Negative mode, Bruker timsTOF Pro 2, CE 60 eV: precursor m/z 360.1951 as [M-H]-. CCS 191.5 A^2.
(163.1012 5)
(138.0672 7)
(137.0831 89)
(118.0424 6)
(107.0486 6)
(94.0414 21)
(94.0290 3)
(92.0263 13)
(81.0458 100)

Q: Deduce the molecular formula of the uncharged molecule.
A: C17H24FN7O
Q: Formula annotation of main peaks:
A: 137.0831 C6H9N4-; 94.0414 C4H4N3-; 81.0458 C4H5N2-
Q: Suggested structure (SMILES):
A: Cc1nc(C(=O)N(C)CC2CC(F)CN2c2ccnc(N(C)C)n2)c[nH]1
